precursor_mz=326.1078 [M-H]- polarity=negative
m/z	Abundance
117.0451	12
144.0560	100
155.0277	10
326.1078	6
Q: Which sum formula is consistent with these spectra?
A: C16H17N5OS
Q: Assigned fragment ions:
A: 155.0277 C6H7N2OS-; 144.0560 C8H6N3-
Q: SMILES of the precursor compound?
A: O=C(NCCn1cc(-c2ccncc2)cn1)NCc1cccs1
Q: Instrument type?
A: Orbitrap ID-X
Q: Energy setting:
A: stepped or merged NCE 15/20/60
